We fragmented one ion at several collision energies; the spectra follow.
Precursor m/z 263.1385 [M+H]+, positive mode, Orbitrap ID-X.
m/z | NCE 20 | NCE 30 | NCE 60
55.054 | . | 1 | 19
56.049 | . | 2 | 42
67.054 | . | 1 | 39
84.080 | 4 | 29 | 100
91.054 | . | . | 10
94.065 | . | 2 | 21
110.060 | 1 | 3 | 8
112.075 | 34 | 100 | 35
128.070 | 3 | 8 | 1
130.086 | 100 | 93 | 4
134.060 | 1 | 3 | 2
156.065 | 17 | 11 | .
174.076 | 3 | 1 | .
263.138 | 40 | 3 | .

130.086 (C6H12NO2+) is most intense at low collision energy but is overtaken by 84.080 (C5H10N+) at high collision energy.
Question: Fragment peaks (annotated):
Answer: 156.065 C7H10NO3+; 130.086 C6H12NO2+; 112.075 C6H10NO+; 94.065 C6H8N+; 84.080 C5H10N+; 67.054 C5H7+; 56.049 C3H6N+; 55.054 C4H7+
Question: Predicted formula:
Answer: C14H18N2O3
Question: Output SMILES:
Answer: Cc1cccc(NC(=O)N2CCC(C(=O)O)CC2)c1
Question: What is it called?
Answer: 1-[(3-methylphenyl)carbamoyl]piperidine-4-carboxylic acid
